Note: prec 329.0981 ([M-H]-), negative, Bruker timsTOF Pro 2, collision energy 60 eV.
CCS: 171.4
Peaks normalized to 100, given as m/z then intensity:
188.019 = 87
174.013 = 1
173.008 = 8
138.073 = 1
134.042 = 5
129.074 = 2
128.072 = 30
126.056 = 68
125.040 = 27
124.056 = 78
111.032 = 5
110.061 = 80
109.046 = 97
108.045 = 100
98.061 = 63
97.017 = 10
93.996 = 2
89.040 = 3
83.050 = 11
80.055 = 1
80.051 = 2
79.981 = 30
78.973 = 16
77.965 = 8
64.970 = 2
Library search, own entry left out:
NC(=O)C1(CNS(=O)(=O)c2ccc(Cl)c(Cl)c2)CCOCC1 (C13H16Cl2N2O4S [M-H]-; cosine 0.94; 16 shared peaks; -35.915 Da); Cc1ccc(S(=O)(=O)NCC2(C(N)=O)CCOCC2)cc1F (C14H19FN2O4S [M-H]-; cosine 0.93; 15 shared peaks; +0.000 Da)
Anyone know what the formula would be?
C14H19FN2O4S
Which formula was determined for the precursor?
C14H18FN2O4S-
Report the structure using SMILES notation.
Cc1ccc(F)cc1S(=O)(=O)NCC1(C(N)=O)CCOCC1
Common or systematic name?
4-[(5-fluoro-2-methylbenzenesulfonamido)methyl]oxane-4-carboxamide
